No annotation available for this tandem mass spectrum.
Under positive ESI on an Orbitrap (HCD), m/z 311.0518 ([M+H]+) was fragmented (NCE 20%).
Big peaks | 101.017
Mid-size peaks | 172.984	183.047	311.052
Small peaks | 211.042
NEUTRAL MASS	310.0446
PRECURSOR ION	C13H15N2O3S2+
FORMULA	C13H14N2O3S2
SMILES	COc1cccc(SCC(=O)Nc2nccs2)c1OC
